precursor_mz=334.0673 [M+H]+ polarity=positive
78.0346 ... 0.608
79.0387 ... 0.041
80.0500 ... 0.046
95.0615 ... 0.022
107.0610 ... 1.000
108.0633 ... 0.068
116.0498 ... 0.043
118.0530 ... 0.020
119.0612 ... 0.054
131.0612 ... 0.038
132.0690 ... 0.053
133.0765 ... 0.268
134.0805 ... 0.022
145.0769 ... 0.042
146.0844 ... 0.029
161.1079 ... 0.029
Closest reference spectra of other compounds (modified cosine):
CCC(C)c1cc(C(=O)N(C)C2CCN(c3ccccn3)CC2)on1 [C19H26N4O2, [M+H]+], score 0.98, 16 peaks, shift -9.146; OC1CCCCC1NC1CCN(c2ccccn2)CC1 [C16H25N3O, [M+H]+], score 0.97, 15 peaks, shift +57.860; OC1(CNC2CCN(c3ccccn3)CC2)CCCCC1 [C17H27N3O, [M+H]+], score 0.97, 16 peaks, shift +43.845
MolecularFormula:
C14H16BrN5
Translate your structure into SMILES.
c1nc(NC2CCN(c3ccccn3)CC2)ncc1Br
Which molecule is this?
5-bromo-N-[1-(pyridin-2-yl)piperidin-4-yl]pyrimidin-2-amine
Instrument:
Bruker timsTOF Pro 2
CE:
60 eV
Collision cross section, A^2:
175.5
